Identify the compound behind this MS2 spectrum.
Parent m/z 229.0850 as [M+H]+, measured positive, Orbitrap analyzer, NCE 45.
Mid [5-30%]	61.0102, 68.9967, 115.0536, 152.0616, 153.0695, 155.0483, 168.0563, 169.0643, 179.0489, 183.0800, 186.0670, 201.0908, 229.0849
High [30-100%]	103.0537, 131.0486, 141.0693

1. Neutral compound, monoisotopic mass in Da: 228.0786
2. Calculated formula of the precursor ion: C14H13O3+
3. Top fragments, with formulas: 201.0908 C13H13O2+, 186.0670 C12H10O2+, 183.0800 C13H11O+, 169.0643 C12H9O+, 168.0563 C12H8O+, 153.0695 C12H9+, 152.0616 C12H8+, 103.0537 C8H7+
4. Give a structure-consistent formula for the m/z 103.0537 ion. C8H7+
5. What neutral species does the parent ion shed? CO (carbon monoxide) to 201.0908
6. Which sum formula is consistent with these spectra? C14H12O3
7. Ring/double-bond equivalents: 9
8. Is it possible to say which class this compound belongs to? Kavalactones
9. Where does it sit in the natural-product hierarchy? Shikimates and Phenylpropanoids / Styrylpyrones
10. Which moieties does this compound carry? methoxy, benzene ring
11. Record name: Desmethoxyyangonin
12. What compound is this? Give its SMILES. c1(=O)cc(OC)cc(C=Cc2ccccc2)o1
13. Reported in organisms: Piper methysticum, Piper majusculum and 14 more
